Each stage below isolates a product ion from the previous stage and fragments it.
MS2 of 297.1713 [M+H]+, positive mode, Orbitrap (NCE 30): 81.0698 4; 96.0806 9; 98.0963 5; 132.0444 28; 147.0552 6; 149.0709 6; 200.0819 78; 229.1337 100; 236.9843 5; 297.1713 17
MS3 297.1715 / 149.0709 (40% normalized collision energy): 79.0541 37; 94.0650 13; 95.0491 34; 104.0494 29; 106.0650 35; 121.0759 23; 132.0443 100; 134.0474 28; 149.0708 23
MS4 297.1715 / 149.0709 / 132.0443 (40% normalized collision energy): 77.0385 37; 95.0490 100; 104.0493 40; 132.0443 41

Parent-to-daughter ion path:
C17H21N4O+, minus C9H12N2 gives C8H9N2O+, minus H3N gives C8H6NO+
Formula	C17H20N4O
Smiles	O=C(Nc1cccc(Cn2ccnc2)c1)N1C2CCC1CC2
